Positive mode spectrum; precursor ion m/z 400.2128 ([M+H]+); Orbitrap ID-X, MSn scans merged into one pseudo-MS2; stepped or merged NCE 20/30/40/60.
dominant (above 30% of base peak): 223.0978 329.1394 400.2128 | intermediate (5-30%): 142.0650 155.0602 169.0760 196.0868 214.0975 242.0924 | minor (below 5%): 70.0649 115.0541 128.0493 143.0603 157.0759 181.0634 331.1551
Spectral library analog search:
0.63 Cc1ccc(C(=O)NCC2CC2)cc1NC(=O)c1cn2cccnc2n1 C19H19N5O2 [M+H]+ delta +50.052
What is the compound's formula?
C24H25N5O
In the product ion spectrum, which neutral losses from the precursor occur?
C4H9N (pyrrolidine) to 329.1394
Proposed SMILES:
Cc1ccc(-n2ncc3c(=O)n(-c4ccc(CN5CCCC5)cc4)c(C)nc32)cc1
